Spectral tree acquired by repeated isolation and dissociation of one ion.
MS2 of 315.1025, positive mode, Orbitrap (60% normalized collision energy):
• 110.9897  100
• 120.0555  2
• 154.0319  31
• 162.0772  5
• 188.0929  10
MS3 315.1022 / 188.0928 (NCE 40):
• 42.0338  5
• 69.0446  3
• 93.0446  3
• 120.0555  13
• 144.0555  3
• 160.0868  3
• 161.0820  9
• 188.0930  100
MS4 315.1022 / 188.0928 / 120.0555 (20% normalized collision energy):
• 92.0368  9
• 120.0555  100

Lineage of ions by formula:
C14H15N6OS+, minus C5H5NOS gives C9H10N5+, minus C3H4N2 gives C6H6N3+
adduct: [M+H]+
formula: C14H14N6OS
smiles: O=C(NCCNc1ccc(-n2cccn2)nn1)c1cccs1
